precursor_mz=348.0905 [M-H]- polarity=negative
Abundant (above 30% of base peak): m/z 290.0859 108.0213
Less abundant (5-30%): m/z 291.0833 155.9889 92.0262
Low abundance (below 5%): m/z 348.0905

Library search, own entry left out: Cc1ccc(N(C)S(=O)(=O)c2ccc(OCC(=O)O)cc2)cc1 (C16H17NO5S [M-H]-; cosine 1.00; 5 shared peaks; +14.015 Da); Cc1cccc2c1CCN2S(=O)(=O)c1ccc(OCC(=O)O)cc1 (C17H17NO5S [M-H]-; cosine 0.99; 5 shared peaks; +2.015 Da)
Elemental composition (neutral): C17H19NO5S
What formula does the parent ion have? C17H18NO5S-
Proposed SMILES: CCc1ccccc1N(C)S(=O)(=O)c1ccc(OCC(=O)O)cc1
Instrument: Bruker timsTOF Pro 2
Which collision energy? 20/40/60 eV combined
Collision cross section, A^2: 178.5
